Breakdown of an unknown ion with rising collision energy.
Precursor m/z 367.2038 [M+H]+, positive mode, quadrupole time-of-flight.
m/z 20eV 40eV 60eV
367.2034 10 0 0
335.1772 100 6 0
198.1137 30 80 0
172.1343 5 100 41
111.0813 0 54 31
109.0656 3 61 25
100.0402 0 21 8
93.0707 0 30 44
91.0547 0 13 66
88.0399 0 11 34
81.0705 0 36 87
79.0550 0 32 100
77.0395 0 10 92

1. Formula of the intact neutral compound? C19H27FN2O4
2. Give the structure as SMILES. c1cc(C(CNC(=O)N2CCOCC3(CCOCC3)C2)OC)ccc1F
